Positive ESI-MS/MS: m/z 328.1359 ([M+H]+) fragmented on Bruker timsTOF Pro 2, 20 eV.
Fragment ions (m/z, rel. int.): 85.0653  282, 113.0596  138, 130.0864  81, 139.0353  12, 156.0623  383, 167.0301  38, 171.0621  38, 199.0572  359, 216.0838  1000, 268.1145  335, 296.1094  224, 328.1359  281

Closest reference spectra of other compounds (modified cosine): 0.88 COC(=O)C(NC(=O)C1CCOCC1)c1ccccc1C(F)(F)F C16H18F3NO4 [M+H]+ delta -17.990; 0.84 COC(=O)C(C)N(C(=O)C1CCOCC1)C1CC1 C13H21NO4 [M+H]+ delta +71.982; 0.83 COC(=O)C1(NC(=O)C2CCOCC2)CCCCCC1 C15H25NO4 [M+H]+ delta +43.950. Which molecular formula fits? C16H19F2NO4. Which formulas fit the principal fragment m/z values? 268.1145 C14H16F2NO2+; 216.0838 C10H12F2NO2+; 199.0572 C10H9F2O2+; 156.0623 C8H8F2N+; 85.0653 C5H9O+. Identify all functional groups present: ester, amide, methoxy, benzene ring, aryl fluoride. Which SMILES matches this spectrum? COC(=O)C(C)(NC(=O)C1CCOCC1)c1cc(F)ccc1F. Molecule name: methyl 2-(2,5-difluorophenyl)-2-[(oxan-4-yl)formamido]propanoate.
